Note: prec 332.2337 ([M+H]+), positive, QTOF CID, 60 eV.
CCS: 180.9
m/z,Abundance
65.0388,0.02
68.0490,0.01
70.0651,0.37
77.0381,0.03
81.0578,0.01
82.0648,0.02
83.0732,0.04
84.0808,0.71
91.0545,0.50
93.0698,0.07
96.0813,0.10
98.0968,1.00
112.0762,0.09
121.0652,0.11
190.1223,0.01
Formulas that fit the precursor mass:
C19H29N3O2 (+1.3 ppm), C16H30FN3O3 (-2.1 ppm), C9H27F2N9O2 (+2.6 ppm), C16H33N3O2S (-8.8 ppm), C14H27F2N7 (-9.6 ppm); 13 CHNOPSFCl formulas within 10 ppm
What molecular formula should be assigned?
C19H29N3O2
MS2 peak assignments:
98.0968 C6H12N+; 91.0545 C7H7+; 84.0808 C5H10N+
Which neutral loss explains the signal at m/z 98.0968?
C13H18N2O2
Identify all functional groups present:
amide; secondary amine; tertiary amine; benzene ring; pyrrolidine
Structure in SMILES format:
CN1CCCC1CNCc1ccccc1OCC(=O)N1CCCC1
Molecule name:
2-[2-({[(1-methylpyrrolidin-2-yl)methyl]amino}methyl)phenoxy]-1-(pyrrolidin-1-yl)ethan-1-one
